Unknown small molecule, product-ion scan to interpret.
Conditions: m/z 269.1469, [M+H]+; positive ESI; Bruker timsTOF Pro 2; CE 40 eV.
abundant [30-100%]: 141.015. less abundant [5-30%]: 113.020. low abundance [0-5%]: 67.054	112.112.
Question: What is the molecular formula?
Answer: C14H18F2N2O
Question: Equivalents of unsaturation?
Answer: 6
Question: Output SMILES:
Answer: CN(C)C1CC(CNC(=O)c2ccc(F)c(F)c2)C1
